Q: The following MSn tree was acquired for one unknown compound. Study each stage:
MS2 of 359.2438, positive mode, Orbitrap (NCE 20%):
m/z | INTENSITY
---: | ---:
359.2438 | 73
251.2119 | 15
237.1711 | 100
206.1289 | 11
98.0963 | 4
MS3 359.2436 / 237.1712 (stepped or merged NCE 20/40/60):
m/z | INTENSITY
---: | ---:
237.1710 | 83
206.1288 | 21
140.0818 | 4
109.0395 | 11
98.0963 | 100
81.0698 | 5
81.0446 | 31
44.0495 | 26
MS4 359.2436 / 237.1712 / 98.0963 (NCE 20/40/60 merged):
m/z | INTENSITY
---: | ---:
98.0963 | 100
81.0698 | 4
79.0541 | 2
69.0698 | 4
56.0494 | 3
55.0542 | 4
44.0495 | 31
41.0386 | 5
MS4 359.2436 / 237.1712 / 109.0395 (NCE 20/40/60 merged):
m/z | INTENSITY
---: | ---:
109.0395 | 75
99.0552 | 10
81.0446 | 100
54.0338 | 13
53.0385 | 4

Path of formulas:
C20H31N4O2+, minus C8H10O gives C12H21N4O+, minus C6H9N3O gives C6H12N+
C20H31N4O2+, minus C8H10O gives C12H21N4O+, minus C7H16N2 gives C5H5N2O+
Question: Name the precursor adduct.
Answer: [M+H]+
Question: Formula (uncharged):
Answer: C20H30N4O2
Question: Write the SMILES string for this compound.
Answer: CN(C(=O)C1CC2(CCC2)C1)C1CCCN(C(=O)Cc2ccn[nH]2)CC1
